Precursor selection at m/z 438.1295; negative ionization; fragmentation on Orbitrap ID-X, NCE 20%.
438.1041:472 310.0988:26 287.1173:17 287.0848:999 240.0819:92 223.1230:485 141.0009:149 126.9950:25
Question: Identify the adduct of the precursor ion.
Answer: [M-H]-
Question: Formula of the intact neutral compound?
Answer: C23H22FN3O3S
Question: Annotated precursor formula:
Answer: C23H21FN3O3S-
Question: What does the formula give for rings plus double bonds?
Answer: 14
